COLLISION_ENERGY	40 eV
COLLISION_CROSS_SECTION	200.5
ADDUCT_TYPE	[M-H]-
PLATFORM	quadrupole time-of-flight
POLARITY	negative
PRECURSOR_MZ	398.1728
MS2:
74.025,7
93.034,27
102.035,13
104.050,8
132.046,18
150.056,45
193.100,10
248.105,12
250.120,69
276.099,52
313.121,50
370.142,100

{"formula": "C21H25N3O5", "smiles": "CCOc1ccccc1C(=O)NCC(=O)NC1CCN(C(=O)c2ccco2)CC1"}
